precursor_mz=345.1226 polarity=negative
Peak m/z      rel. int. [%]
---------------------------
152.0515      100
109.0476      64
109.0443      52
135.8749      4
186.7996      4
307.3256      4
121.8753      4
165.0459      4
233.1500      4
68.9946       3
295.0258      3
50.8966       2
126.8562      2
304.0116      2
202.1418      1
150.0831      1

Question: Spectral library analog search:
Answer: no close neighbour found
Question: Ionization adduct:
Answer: [M-H]-
Question: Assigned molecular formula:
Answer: C16H18F4N2O2
Question: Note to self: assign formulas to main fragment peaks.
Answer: 152.0515 C8H7FNO-, 109.0443 C7H6F-, 68.9946 CF3-
Question: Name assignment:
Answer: N-[1-acetyl-6-(trifluoromethyl)piperidin-3-yl]-3-fluoro-4-methylbenzamide
Question: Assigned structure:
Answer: CC(=O)N1CC(NC(=O)c2ccc(C)c(F)c2)CCC1C(F)(F)F
Question: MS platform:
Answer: Bruker timsTOF Pro 2
Question: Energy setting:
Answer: 60 eV
Question: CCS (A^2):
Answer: 188.1
